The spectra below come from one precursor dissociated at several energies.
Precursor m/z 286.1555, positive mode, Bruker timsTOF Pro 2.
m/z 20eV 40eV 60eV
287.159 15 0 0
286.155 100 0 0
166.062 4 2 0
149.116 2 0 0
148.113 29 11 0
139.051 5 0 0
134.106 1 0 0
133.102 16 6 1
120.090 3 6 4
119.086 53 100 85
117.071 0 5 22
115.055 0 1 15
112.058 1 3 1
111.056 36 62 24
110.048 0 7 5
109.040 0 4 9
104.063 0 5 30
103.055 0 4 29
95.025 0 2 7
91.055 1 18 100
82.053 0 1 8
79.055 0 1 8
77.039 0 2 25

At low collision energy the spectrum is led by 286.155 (C16H20N3O2+); at high energy, 91.055 (C7H7+) takes over.
Question: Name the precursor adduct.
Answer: [M+H]+
Question: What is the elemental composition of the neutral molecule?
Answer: C16H19N3O2
Question: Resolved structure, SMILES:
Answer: COc1nccc(C(=O)N(C)Cc2cc(C)ccc2C)n1
Question: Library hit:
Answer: N-[(2,5-dimethylphenyl)methyl]-2-methoxy-N-methylpyrimidine-4-carboxamide
